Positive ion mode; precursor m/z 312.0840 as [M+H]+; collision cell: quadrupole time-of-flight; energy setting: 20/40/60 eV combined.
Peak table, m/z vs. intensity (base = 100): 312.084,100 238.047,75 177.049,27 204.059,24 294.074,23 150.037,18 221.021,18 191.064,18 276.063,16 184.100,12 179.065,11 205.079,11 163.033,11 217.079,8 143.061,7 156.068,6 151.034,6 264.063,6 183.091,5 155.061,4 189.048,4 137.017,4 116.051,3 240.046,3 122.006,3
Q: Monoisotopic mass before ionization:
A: 311.0762
Q: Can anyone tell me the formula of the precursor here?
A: C13H18N3O2S2+
Q: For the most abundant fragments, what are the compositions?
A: 294.074 C13H16N3OS2+, 238.047 C10H12N3S2+, 204.059 C10H10N3S+
Q: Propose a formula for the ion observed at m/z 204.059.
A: C10H10N3S+
Q: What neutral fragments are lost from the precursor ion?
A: H2O (water) to 294.074, C3H6O2 (C3H6O2 (methyl acetate or propionic acid)) to 238.047
Q: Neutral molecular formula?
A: C13H17N3O2S2
Q: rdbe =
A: 7
Q: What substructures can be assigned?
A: alcohol; aniline nitrogen; thioether; thiophene; pyrimidine
Q: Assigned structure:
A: C1CCc2sc3nc(SCC(O)CO)nc(N)c3c2C1
